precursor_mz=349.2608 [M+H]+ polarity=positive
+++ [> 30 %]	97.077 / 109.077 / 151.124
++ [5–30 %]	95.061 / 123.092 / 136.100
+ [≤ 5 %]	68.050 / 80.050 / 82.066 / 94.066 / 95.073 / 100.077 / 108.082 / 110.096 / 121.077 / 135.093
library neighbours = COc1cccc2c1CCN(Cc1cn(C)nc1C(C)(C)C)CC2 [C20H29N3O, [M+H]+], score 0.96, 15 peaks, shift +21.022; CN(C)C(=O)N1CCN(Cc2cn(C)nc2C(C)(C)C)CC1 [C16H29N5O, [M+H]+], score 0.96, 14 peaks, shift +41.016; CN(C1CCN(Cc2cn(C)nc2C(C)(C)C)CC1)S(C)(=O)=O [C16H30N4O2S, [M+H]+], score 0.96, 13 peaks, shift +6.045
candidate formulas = C19H32N4O2 (+2.9 ppm), C19H40OS2 (+4.2 ppm), C18H36O6 (+6.7 ppm), C16H36N4O2S (-6.8 ppm), C17H31F3N4 (+9.9 ppm); 13 CHNOPSFCl formulas within 10 ppm
formula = C19H32N4O2
fragments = 151.124 C9H15N2+; 136.100 C8H12N2+; 135.093 C8H11N2+; 123.092 C7H11N2+; 121.077 C7H9N2+; 109.077 C6H9N2+; 97.077 C5H9N2+; 95.061 C5H7N2+
groups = amide, tertiary amine, piperidine, morpholine, pyrazole
smiles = c1(C(C)(C)C)nn(C)cc1CN1CCCCC1C(=O)N1CCOCC1
instrument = Bruker timsTOF Pro 2
collision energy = 60 eV
ccs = 189.3
